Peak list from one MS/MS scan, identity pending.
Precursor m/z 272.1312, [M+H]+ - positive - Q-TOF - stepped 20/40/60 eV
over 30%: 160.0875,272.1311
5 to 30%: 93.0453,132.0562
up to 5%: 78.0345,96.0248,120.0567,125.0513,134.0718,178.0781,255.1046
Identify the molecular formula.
C14H14FN5
Structure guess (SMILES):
Fc1cccnc1NCCCc1nnc2ccccn12
